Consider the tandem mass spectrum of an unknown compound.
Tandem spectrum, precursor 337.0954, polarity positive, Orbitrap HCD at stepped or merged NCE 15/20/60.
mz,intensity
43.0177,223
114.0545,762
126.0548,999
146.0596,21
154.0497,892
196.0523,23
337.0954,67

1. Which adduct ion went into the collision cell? [M+H]+
2. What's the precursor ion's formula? C16H18ClN2O4+
3. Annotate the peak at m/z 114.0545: C5H8NO2+
4. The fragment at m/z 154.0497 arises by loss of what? C9H10ClNO
5. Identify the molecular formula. C16H17ClN2O4
6. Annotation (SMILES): Cc1cc(COCC(=O)N2CC(C)Oc3ccc(Cl)cc32)no1
